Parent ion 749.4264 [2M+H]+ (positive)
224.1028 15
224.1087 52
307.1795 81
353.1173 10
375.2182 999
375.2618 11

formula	C23H26N4O
precursor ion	C46H53N8O2+
smiles	n1ccn(C2CCCN(C(=O)c3cc(C4CC4)nc4c(C)cc(C)cc34)C2)c1
instrument	Bruker timsTOF Pro 2
collision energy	40 eV
ccs	272.0
